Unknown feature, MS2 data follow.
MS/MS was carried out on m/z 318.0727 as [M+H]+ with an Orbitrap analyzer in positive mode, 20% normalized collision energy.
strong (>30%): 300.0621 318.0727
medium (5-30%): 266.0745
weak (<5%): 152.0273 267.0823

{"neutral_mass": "317.0657", "formula": "C15H15N3OS2", "rdbe": "10", "groups": "alcohol; pyridine; thiophene; thiazole", "smiles": "OC(CNc1nc2cnccc2s1)(c1cccs1)C1CC1", "name": "1-cyclopropyl-2-({[1,3]thiazolo[4,5-c]pyridin-2-yl}amino)-1-(thiophen-2-yl)ethan-1-ol"}
